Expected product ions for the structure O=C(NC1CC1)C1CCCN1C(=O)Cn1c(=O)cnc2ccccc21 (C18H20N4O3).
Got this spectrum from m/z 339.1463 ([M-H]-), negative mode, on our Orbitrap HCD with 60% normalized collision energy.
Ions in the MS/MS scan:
# Strong, > 30 %
145.0411
# Medium, 5–30 %
131.0617, 117.0462, 153.1038
# Weak, ≤ 5 %
147.0568, 102.0351, 159.0567, 129.0461, 54.0347, 41.9983, 185.0367
